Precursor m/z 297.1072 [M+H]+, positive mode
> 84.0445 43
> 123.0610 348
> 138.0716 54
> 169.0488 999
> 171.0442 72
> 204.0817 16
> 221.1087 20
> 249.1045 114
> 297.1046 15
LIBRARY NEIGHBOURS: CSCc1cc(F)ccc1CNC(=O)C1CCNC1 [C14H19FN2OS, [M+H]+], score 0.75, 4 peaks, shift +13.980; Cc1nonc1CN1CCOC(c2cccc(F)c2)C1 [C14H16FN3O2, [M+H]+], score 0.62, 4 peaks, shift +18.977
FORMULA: C14H17FN2O2S
NEUTRAL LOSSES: CH4S (methanethiol) to 249.1045
GROUPS: amide, lactam, thioether, benzene ring, aryl fluoride
SMILES: Fc1ccc(CNC(=O)C2CCC(=O)N2)c(CSC)c1
INSTRUMENT: Bruker timsTOF Pro 2
COLLISION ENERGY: 20 eV
CCS: 168.4
